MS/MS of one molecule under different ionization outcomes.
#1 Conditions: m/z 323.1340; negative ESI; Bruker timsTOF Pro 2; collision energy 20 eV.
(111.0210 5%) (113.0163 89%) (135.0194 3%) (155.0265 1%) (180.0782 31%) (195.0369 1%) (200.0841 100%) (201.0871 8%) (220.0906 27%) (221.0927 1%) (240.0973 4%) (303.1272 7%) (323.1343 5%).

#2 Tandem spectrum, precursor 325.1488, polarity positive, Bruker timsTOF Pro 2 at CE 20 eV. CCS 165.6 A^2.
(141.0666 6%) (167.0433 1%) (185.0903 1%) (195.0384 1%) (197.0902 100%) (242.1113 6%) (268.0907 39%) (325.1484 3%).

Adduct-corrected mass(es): 324.1413 from 323.1340 as [M-H]-, 324.1415 from 325.1488 as [M+H]+.
1. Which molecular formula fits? C12H19F3N4O3
2. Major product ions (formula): from the [M-H]- precursor, 303.1272 C12H17F2N4O3-, 240.0973 C8H13F3N3O2-, 220.0906 C8H12F2N3O2-, 200.0841 C8H11FN3O2-, 180.0782 C8H10N3O2-
3. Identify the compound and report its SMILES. CN(C)C(=O)CN(CC(=O)NC(=O)NC1CC1)CC(F)(F)F
